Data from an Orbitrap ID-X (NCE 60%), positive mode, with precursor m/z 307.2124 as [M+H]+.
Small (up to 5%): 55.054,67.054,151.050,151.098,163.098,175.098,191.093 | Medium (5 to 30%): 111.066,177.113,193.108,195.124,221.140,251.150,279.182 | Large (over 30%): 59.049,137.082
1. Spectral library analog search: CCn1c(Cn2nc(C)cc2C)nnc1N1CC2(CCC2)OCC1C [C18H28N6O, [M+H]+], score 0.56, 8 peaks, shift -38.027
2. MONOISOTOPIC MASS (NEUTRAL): 306.2056
3. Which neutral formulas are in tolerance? C16H26N4O2 (-1.5 ppm), C15H30O6 (+2.9 ppm), C9H26N10S (-3.7 ppm); 6 CHNOPSFCl formulas within 5 ppm
4. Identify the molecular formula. C16H26N4O2
5. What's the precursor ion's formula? C16H27N4O2+
6. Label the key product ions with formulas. 279.182 C14H23N4O2+, 251.150 C12H19N4O2+, 221.140 C11H17N4O+, 195.124 C9H15N4O+, 177.113 C9H13N4+, 137.082 C6H9N4+, 111.066 C4H7N4+, 59.049 C3H7O+
7. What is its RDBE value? 6
8. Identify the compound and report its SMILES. COCCn1c(C2CCC2)nnc1N1CCOC2(CCC2)C1
